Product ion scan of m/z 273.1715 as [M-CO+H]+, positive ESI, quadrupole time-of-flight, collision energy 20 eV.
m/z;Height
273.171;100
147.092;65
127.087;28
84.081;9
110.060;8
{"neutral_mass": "300.1586", "formula": "C16H20N4O2", "precursor_ion": "C15H21N4O+", "groups": "urea, pyridine, morpholine, imidazole", "smiles": "O=C(NCc1ccn2ccnc2c1)N1CCOCC1C1CC1"}
